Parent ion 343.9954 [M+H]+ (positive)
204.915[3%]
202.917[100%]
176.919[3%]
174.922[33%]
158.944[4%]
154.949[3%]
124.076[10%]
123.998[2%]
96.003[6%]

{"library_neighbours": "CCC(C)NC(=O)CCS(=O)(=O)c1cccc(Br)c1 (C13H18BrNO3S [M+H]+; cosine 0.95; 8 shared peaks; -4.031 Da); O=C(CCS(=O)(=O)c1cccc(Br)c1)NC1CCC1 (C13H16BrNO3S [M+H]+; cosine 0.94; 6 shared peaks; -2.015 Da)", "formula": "C13H14BrNO3S", "fragments": "202.917 C6H4BrOS+, 174.922 C5H4BrS+, 124.076 C7H10NO+, 96.003 C5H4S+", "smiles": "C#CCN(C)C(=O)CCS(=O)(=O)c1cccc(Br)c1", "instrument": "Bruker timsTOF Pro 2", "collision_energy": "40 eV", "ccs": "169.7"}
